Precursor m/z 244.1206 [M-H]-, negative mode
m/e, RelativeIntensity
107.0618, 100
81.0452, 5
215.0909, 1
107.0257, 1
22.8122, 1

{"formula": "C12H15N5O", "fragments": "107.0618 C6H7N2-; 81.0452 C4H5N2-", "name": "2,4-dimethyl-N-[(3-methyl-1H-pyrazol-4-yl)methyl]pyrimidine-5-carboxamide", "smiles": "Cc1ncc(C(=O)NCc2c[nH]nc2C)c(C)n1", "instrument": "Bruker timsTOF Pro 2", "collision_energy": "40 eV", "ccs": "161.0"}
